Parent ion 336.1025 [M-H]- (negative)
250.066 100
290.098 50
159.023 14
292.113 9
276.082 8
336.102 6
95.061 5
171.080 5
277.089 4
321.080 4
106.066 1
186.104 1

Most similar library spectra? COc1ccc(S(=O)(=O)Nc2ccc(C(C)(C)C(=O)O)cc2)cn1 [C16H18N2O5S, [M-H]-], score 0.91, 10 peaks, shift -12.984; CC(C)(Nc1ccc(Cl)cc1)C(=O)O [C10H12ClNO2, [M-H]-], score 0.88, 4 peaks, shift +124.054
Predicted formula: C15H19N3O4S
What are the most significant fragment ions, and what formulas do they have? 290.098 C14H16N3O2S-, 250.066 C11H12N3O2S-, 159.023 C5H7N2O2S-
Title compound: 2-[4-(1,2-dimethyl-1H-imidazole-5-sulfonamido)phenyl]-2-methylpropanoic acid
Tentative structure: Cc1ncc(S(=O)(=O)Nc2ccc(C(C)(C)C(=O)O)cc2)n1C
Instrument: Bruker timsTOF Pro 2
Collision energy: 40 eV
Collision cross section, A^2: 180.2
